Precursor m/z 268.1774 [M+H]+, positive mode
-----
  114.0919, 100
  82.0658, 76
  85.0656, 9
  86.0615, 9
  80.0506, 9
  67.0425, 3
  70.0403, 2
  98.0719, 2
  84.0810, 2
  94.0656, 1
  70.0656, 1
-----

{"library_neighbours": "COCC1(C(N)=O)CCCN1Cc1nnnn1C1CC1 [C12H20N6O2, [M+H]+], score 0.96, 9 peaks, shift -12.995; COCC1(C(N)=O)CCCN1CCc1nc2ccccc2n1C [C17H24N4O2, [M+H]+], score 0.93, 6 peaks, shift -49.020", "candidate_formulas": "C12H21N5O2 (+2.2 ppm), C10H26N3O3P (-3.9 ppm), C11H26ClN3O2 (-4.6 ppm), C7H22ClN9 (+5.4 ppm), C11H25NO6 (+7.2 ppm); 6 CHNOPSFCl formulas within 10 ppm", "formula": "C12H21N5O2", "precursor_ion": "C12H22N5O2+", "fragments": "114.0919 C6H12NO+; 85.0656 C5H9O+; 82.0658 C5H8N+", "rdbe": "5", "name": "1-[(1-ethyl-1H-1,2,3-triazol-5-yl)methyl]-2-(methoxymethyl)pyrrolidine-2-carboxamide", "smiles": "C1CN(Cc2cnnn2CC)C(COC)(C(N)=O)C1", "instrument": "Bruker timsTOF Pro 2", "collision_energy": "60 eV", "ccs": "158.6"}
